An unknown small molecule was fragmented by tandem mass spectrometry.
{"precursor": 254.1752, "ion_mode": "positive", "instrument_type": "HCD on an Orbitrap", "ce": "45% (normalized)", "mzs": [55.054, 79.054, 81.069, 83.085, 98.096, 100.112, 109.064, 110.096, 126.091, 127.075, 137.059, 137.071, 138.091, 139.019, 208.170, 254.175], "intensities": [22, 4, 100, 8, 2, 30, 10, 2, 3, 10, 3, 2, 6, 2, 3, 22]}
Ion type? [M+H]+. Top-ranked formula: C14H23NO3. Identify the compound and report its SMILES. CC1CC(C)N(C(=O)C2CCC(C(=O)O)CC2)C1.
